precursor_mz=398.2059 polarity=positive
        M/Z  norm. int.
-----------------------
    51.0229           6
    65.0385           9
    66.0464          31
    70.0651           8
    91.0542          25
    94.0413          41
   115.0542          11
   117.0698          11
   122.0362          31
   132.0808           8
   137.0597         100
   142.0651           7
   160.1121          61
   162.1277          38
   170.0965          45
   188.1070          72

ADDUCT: [M+H]+
NEUTRAL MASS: 397.2002
FORMULA: C22H27N3O4
FRAGMENTS: 188.1070 C12H14NO+; 160.1121 C11H14N+; 137.0597 C8H9O2+
DIAGNOSTIC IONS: 91.0542 = benzyl/tropylium
GROUPS: amide; methoxy; urea; benzene ring; pyrrolidine
SMILES: COc1cc(CNC(=O)N2CCCC2Cc2ccccc2)ccc1OCC(N)=O
NAME: 2-benzyl-N-{[4-(carbamoylmethoxy)-3-methoxyphenyl]methyl}pyrrolidine-1-carboxamide
INSTRUMENT: Orbitrap ID-X, MSn scans merged into one pseudo-MS2
COLLISION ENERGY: NCE 20/30/40/60 merged
